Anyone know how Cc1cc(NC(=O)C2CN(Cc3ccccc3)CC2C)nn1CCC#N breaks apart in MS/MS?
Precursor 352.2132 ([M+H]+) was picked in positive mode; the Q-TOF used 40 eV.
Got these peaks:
s over 30% at m/z 91.0546	202.1233.
m 5 to 30% at m/z 83.0496	151.0981.
w up to 5% at m/z 82.0654	98.0712	110.0600	120.0814	174.1280	215.1299	241.1452.
CCS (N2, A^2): 184.8
